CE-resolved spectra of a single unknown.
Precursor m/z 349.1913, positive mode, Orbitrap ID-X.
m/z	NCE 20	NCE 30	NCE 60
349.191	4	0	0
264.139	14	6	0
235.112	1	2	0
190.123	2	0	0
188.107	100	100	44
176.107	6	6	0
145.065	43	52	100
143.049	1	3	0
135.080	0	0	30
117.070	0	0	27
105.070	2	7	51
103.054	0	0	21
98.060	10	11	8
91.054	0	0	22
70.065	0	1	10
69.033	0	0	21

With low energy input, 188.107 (C12H14NO+) is the prominent product ion; with high energy input, 145.065 (C10H9O+) is.
State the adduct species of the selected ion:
[M+H]+
Proposed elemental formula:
C22H24N2O2
Proposed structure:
O=C(NCc1ccc(CN2CCCC2=O)cc1)c1cccc2c1CCC2
